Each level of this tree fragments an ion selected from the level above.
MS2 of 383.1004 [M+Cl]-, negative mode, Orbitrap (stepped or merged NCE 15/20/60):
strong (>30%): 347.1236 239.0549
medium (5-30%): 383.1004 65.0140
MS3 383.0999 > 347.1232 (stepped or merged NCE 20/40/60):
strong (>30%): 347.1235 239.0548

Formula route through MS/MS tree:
C16H15ClF3N6- -(ClH)-> C16H14F3N6-
{"formula": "C16H15F3N6", "smiles": "Cc1c(CNc2cc(C(F)(F)F)nc(-c3cccnc3)n2)cnn1C"}
